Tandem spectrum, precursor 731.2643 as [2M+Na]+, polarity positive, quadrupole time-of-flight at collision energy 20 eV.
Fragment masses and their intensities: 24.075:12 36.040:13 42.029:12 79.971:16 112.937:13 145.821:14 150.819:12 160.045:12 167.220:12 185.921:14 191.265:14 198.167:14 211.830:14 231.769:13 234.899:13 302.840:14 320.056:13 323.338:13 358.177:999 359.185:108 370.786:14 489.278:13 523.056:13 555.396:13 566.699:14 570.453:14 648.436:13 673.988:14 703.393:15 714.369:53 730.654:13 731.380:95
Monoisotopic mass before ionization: 354.1380
What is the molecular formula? C20H19FN2O3
Structure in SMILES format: C1CCN(C(=O)c2ccccc2O)C1C(=O)N1CCc2c(F)cccc21
